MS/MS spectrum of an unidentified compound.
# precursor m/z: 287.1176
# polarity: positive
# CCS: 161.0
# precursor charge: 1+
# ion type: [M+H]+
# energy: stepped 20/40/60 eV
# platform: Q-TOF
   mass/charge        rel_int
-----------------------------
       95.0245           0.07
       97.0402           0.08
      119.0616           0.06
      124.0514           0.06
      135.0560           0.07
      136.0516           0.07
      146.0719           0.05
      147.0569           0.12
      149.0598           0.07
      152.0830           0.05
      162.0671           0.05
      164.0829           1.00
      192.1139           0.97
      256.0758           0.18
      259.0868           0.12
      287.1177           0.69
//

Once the [M+H]+ adduct is accounted for, M = 287.1176 - 1.0073 = 286.1103 Da.
33 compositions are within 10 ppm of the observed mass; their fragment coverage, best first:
C9H12F2N8O +0.4 ppm, 100%
C11H18N4O3S +1.3 ppm, 100%
C11H16ClFN6 -2.0 ppm, 100%
The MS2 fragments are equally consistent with C11H18N4O3S and with C9H12F2N8O; C11H18N4O3S is the formula (+1.3 ppm, RDBE 5).
Assign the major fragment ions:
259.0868 C9H15N4O3S+, loss of ethylene (C2H4)
256.0758 C10H14N3O3S+, loss of methylamine (CH5N)
192.1139 C10H14N3O+, loss of CH5NO2S
164.0829 C8H10N3O+, loss of C3H9NO2S
147.0569 C8H7N2O+, loss of C3H12N2O2S
136.0516 C6H6N3O+, loss of C5H13NO2S
97.0402 C4H5N2O+, loss of C7H14N2O2S
Solution: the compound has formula C11H18N4O3S and SMILES CCOc1nccnc1N1CCC(S(=O)(=O)NC)C1.
